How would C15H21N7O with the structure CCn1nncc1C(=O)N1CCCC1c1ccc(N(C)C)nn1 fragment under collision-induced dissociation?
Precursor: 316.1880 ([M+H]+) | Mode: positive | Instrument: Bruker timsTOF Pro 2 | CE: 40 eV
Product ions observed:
m/z	intensity	Ion
133.078	0.28	C8H9N2+
161.095	0.30
163.110	0.19
164.119	0.18	C9H14N3+
174.103	0.21	C10H12N3+
176.119	1.00	C10H14N3+
219.125	0.20	C11H15N4O+
